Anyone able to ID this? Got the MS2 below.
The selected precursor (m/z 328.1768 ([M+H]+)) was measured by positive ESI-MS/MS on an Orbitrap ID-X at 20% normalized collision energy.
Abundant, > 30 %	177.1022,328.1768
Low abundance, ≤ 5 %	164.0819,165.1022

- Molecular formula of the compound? C17H21N5O2
- Canonical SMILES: Cc1ncnc(C(=O)NCc2ccc(N3CCOCC3)nc2)c1C
